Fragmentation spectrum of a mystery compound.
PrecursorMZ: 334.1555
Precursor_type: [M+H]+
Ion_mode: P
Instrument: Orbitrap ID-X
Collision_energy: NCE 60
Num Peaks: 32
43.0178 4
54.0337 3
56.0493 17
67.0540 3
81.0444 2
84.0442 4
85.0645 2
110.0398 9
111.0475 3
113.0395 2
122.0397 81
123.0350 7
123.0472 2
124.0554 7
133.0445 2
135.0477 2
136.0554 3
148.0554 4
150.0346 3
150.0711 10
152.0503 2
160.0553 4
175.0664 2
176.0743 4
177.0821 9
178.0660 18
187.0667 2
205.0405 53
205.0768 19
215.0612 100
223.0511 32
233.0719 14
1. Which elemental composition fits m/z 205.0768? C11H10FN2O+
2. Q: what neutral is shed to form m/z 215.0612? C5H13NO2
3. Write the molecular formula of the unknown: C17H20FN3O3
4. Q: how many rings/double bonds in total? 9
5. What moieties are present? amide, benzene ring, pyrazole, aryl fluoride
6. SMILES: CCOc1cn(-c2ccc(F)cc2)nc1C(=O)NCC1CCCO1
